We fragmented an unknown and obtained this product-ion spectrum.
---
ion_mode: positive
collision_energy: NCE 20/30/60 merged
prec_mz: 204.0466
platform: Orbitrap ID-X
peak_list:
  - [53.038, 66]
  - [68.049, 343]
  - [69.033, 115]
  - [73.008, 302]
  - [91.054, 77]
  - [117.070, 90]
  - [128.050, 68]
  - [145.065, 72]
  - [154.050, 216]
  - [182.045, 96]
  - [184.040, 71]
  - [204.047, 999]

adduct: [M+H]+
formula: C8H7F2NO3
smiles: O=C(O)c1oc(C2CC2)nc1C(F)F
